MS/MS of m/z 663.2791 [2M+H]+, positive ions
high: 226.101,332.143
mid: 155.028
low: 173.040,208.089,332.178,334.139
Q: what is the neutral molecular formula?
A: C17H21N3O2S
Q: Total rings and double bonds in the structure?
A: 9
Q: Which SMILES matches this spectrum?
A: CCNc1nc(C(=O)N2Cc3ccccc3OC(C)(C)C2)cs1
Q: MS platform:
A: Bruker timsTOF Pro 2
Q: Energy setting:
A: 20/40/60 eV combined
Q: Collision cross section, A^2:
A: 245.3
